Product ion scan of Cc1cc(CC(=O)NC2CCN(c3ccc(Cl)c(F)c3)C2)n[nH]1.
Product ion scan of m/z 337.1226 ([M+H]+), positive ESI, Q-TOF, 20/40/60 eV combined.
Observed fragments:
95.061 | 100 / 123.056 | 57 <C6H7N2O+> / 156.002 | 14 <C7H4ClFN+> / 158.010 | 12 /
198.049 | 36 <C10H10ClFN+> / 215.075 | 18 <C10H13ClFN2+> / 337.123 | 56 <C16H19ClFN4O+>
Ion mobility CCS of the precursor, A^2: 180.5
